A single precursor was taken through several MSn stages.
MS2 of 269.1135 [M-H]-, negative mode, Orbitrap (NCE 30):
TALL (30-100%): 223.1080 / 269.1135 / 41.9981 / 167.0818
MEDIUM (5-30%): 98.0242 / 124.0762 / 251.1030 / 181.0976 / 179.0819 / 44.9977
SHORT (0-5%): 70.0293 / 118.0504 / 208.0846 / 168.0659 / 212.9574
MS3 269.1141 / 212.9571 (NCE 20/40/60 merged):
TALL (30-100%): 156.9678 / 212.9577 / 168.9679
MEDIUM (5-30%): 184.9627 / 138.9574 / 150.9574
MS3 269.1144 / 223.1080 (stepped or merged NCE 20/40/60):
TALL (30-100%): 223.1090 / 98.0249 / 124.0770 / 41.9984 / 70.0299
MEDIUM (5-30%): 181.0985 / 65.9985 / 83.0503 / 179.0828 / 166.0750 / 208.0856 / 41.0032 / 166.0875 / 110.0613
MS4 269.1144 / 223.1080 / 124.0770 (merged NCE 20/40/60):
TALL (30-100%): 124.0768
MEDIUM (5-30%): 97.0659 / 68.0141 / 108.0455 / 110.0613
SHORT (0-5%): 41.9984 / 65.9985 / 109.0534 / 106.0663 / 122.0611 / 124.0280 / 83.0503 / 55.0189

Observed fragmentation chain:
C12H17N2O5-, minus CH2O2 gives C11H15N2O3-, minus C4H5NO2 gives C7H10NO-
1. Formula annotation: C12H18N2O5
2. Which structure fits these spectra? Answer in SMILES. Cc1noc(C(C)C)c1C(=O)NCC(C)(O)C(=O)O
